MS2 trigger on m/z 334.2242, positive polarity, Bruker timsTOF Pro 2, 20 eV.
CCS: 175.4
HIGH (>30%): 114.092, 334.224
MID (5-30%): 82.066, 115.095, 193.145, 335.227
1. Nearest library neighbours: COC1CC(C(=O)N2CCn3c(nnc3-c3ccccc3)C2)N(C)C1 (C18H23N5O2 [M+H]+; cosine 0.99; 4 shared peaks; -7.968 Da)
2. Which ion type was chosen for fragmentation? [M+H]+
3. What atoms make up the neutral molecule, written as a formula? C17H27N5O2
4. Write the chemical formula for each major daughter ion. 193.145 C10H17N4+; 114.092 C6H12NO+; 82.066 C5H8N+
5. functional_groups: amide, methoxy, tertiary amine, piperidine, pyrrolidine
6. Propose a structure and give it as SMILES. COC1CC(C(=O)N2CCC(N(C)c3cccnn3)CC2)N(C)C1
